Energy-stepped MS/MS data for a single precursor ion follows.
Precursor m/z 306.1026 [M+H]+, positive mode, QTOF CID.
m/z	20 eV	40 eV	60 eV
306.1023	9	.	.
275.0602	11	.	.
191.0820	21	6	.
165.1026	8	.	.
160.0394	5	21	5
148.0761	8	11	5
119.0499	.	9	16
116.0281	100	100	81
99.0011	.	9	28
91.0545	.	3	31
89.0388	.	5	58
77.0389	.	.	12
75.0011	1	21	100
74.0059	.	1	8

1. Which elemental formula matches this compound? C13H15N5O2S
2. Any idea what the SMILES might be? CNC(=O)c1cccc(CNC(=O)Nc2nnc(C)s2)c1
3. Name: N-methyl-3-({[(5-methyl-1,3,4-thiadiazol-2-yl)carbamoyl]amino}methyl)benzamide
